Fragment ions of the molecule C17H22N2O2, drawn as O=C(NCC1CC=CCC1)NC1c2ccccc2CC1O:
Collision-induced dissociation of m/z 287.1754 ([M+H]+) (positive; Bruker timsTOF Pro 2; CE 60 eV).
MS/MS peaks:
77.0393|47.1, 79.0554|41.5, 91.0547|28.1, 93.0701|2.4, 95.0865|14.7, 103.0548|33.0, 105.0706|100.0, 115.0552|28.3, 117.0571|3.7, 132.0804|2.4, 133.0660|52.6
